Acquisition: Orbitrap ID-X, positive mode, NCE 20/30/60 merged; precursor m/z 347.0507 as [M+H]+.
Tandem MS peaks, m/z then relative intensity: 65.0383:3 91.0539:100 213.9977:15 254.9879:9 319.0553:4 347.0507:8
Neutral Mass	346.0429
Precursor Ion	C15H16BrN4O+
Fragments	319.0553 C14H16BrN4+; 254.9879 C8H8BrN4O+; 213.9977 C7H9BrN3+; 91.0539 C7H7+
Neutral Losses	CO (carbon monoxide) to 319.0553; C7H8 (toluene) to 254.9879
Diagnostic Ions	91.0539 = benzyl/tropylium
Formula	C15H15BrN4O
Rdbe	10
Groups	lactam, aniline nitrogen, benzene ring, piperazine, pyrimidine, aryl bromide
Smiles	O=C1CN(c2ncc(Br)cn2)CCN1Cc1ccccc1
